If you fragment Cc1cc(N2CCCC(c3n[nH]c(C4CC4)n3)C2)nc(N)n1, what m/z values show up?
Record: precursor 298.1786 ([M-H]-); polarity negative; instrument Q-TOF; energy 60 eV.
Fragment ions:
m/z 106.0409|10 121.0645|80 122.0720|100 134.0734|67 191.1273|29
